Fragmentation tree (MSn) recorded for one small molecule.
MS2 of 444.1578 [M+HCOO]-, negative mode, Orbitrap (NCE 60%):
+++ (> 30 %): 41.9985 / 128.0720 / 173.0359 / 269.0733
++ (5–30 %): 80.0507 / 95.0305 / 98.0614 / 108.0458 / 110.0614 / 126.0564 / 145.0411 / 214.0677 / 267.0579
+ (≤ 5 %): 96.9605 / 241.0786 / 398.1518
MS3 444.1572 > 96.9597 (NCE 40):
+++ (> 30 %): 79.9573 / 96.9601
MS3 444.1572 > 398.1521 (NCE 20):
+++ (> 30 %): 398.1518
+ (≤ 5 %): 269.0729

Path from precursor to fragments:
C22H23FN3O6- -(CH2O2)-> C21H21FN3O4-
Q: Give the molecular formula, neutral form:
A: C21H22FN3O4
Q: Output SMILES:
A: NC(=O)C1(CNC(=O)c2cccc(NC(=O)c3ccc(F)cc3)c2)CCOCC1
